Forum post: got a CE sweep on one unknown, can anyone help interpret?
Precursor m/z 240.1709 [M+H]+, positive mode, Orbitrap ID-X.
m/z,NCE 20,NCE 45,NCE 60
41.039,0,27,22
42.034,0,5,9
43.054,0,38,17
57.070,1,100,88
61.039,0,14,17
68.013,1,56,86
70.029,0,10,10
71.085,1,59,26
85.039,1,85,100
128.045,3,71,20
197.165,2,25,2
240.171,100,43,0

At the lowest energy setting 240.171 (C12H22N3O2+) is the base peak; at the highest, 85.039 (C3H5N2O+) is.
FORMULA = C12H21N3O2
CLASS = Diazines / Pyrimidines and pyrimidine derivatives
SMILES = CCCCCCCCNc1cc(=O)[nH]c(=O)[nH]1
